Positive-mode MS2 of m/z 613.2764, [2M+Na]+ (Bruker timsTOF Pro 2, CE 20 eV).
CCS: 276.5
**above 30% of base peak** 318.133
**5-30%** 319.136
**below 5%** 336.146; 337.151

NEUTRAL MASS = 295.1433
FORMULA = C16H17N5O
